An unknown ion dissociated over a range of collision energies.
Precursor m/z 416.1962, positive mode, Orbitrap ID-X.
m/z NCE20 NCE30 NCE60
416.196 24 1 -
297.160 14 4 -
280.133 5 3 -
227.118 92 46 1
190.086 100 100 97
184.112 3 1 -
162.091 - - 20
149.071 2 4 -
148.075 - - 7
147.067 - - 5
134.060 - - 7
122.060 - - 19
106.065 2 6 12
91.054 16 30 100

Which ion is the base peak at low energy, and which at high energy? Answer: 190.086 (C11H12NO2+) and 91.054 (C7H7+), respectively.
{"adduct": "[M+H]+", "fragments": "297.160 C18H21N2O2+; 227.118 C14H15N2O+; 190.086 C11H12NO2+; 162.091 C10H12NO+; 122.060 C7H8NO+; 106.065 C7H8N+; 91.054 C7H7+", "formula": "C25H25N3O3", "smiles": "COc1ccc(N2CC(NC(=O)N(Cc3ccccc3)c3ccccc3)CC2=O)cc1"}
